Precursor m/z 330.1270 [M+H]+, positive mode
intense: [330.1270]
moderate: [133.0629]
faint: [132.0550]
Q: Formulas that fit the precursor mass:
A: C17H19N3O2S (-0.2 ppm), C11H18F3N3O5 (-0.4 ppm), C10H19N9S2 (-2.3 ppm), C12H19F4N3OS (+3.7 ppm); 26 CHNOPSFCl formulas within 5 ppm
Q: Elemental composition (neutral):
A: C17H19N3O2S
Q: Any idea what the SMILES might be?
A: Cc1cc(C)c(C)c(S(=O)(=O)Nc2ccn3nccc3c2)c1C
Q: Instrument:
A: Orbitrap ID-X
Q: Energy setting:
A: NCE 20%
